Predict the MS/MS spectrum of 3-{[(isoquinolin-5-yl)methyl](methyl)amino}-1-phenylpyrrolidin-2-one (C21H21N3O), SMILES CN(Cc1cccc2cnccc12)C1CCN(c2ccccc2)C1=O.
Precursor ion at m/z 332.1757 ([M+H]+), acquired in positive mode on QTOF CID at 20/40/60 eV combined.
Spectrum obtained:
115.054,8.1 [C9H7+]
130.065,7.0 [C9H8N+]
141.057,2.2 [C10H7N+]
142.066,36.0 [C10H8N+]
143.073,46.0 [C10H9N+]
144.081,100.0 [C10H10N+]
157.076,4.2 [C10H9N2+]
189.103,6.5 [C11H13N2O+]
332.177,65.7 [C21H22N3O+]
